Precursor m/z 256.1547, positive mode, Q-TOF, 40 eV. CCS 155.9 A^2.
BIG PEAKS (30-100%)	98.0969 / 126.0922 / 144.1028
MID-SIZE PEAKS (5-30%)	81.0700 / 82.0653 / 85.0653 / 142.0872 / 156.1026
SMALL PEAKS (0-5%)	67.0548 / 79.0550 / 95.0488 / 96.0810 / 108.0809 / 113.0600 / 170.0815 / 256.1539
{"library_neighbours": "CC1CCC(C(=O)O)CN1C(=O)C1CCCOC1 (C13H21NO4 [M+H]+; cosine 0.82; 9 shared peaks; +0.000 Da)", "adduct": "[M+H]+", "formula": "C13H21NO4", "precursor_ion": "C13H22NO4+", "smiles": "CC1(C(=O)O)CCN(C(=O)C2CCCOC2)CC1"}
